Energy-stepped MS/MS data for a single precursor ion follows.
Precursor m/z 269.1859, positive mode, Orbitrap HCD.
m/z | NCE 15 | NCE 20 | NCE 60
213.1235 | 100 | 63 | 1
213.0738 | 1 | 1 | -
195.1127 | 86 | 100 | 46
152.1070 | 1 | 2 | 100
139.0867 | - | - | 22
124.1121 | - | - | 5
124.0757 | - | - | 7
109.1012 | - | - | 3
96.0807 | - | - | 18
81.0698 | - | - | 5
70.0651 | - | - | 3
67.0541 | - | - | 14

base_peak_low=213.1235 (C10H17N2O3+); base_peak_high=152.1070 (C9H14NO+)
adduct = [M+H]+
formula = C14H24N2O3
smiles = CC(C)(C)OC(=O)N1CCC2(CCCNC2=O)CC1
